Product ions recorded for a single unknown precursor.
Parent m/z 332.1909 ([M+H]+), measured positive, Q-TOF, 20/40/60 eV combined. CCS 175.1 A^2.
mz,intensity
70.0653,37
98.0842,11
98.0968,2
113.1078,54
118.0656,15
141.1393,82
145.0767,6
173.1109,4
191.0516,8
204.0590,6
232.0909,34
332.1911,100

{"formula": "C17H25N5S", "smiles": "Cc1ccc(-c2nnc(SCCCN3CCN(C)CC3)[nH]2)cc1"}
